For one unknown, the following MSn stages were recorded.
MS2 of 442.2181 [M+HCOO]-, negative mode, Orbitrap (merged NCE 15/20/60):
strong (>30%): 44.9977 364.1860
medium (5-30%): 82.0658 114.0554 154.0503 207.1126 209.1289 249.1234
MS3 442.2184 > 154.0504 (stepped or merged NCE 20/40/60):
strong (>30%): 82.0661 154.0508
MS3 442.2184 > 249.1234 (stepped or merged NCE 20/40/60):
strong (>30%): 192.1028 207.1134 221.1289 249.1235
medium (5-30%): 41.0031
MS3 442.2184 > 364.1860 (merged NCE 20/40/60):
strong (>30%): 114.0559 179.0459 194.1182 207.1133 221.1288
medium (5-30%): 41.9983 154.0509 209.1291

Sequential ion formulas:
C20H32N3O8- -(C13H24N2O5)-> C7H8NO3-
C20H32N3O8- -(C7H15NO5)-> C13H17N2O3-
C20H32N3O8- -(C2H6O3)-> C18H26N3O5-
Q: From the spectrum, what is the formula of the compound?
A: C19H31N3O6
Q: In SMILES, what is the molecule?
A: CCCNC(=O)C1OC1C(=O)NC(C(=O)N1CCCC1C(=O)OC)C(C)CC
